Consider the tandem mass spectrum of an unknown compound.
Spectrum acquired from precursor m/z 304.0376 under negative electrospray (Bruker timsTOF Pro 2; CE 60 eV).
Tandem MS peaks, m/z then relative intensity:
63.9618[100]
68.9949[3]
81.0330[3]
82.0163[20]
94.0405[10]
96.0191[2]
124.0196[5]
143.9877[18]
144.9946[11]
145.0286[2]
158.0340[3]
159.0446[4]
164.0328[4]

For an [M-H]- ion, the uncharged species has mass 304.0376 + 1.0073 = 305.0449 Da.
Mass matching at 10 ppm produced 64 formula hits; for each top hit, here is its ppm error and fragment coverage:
C11H10F3N3O2S +1.0 ppm, 100%
C9H7N9O2S +1.8 ppm, 98%
C8H11F4N3O3S -2.8 ppm, 100%
Tie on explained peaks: C11H10F3N3O2S vs C8H11F4N3O3S. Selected C11H10F3N3O2S at +1.0 ppm, RDBE 7.
My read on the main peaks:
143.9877 C3H2N3O2S-, loss of C8H7F3
63.9618 O2S-, loss of C11H9F3N3
Which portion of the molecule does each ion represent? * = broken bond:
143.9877 *S(=O)(=O)Nc1cn[nH]c1
Output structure O=S(=O)(Cc1ccccc1C(F)(F)F)Nc1cn[nH]c1, formula C11H10F3N3O2S.
